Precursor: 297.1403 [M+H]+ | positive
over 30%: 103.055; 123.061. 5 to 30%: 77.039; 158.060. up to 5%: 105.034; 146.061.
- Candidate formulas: C10H19ClF2N6 (+0.8 ppm), C18H17FN2O (+1.8 ppm), C17H22ClFO (-4.4 ppm), C11H22FN2O4P (+9.8 ppm); 28 CHNOPSFCl formulas within 10 ppm
- Suggest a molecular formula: C18H17FN2O
- What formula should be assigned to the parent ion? C18H18FN2O+
- How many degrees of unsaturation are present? 11
- What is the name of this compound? [(4-fluoro-3-methylphenyl)methyl][(5-phenyl-1,3-oxazol-2-yl)methyl]amine
- Resolved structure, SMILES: Cc1cc(CNCc2ncc(-c3ccccc3)o2)ccc1F
- Instrument: Bruker timsTOF Pro 2
- Which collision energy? 40 eV
- CCS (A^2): 173.2
